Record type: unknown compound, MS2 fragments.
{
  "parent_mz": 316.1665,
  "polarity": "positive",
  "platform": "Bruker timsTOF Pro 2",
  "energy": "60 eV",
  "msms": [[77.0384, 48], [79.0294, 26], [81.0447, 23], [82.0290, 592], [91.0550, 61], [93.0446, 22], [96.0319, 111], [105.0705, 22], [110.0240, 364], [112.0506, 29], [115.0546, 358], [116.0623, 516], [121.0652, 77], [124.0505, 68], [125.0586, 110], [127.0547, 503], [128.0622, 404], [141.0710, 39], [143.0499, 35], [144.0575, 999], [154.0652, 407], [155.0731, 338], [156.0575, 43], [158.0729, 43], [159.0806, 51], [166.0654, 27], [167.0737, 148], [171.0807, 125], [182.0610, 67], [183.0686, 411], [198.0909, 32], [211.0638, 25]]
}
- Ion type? [M+H]+
- Main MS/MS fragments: 155.0731 C11H9N+, 154.0652 C11H8N+, 144.0575 C8H6N3+, 128.0622 C10H8+, 127.0547 C10H7+, 116.0623 C9H8+, 115.0546 C9H7+, 82.0290 C4H4NO+
- Anyone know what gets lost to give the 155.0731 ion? C6H13N2O3
- What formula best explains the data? C17H21N3O3
- Which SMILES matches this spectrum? CCOc1cc(N2CC(O)CC2c2cccc(OC)c2)ncn1
